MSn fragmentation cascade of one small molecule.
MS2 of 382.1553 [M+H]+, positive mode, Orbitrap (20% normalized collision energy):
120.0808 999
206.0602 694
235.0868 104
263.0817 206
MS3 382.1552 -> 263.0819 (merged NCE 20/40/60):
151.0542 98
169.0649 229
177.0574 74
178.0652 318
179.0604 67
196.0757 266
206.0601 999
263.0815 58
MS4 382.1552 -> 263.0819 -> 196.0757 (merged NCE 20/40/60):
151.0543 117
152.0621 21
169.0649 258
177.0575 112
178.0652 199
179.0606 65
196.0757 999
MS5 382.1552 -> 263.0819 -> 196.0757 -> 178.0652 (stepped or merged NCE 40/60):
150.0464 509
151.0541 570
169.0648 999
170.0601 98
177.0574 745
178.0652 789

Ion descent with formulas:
C24H20N3O2+ -(C8H9N)-> C16H11N2O2+ -(C3HNO)-> C13H10NO+ -(H2O)-> C13H8N+
1. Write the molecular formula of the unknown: C24H19N3O2
2. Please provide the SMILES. N#Cc1ccccc1-c1ccccc1C(=O)NCC(=O)N1CCc2ccccc21
